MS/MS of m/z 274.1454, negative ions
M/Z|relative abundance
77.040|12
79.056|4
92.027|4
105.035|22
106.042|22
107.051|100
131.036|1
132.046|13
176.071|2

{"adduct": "[M-H]-", "candidate_formulas": "C16H21NO3 (+1.9 ppm), C14H18FN5 (-7.1 ppm), C9H18FN7O2 (+7.5 ppm); 9 CHNOPSFCl formulas within 10 ppm", "formula": "C16H21NO3", "precursor_ion": "C16H20NO3-", "fragments": "132.046 C8H6NO-; 107.051 C7H7O-; 106.042 C7H6O-; 105.035 C7H5O-; 77.040 C6H5-", "groups": "amide; phenol; benzene ring", "smiles": "Cc1ccc(O)c(C(=O)NC2CCOC(C3CC3)C2)c1", "instrument": "Bruker timsTOF Pro 2", "collision_energy": "60 eV", "ccs": "171.4"}
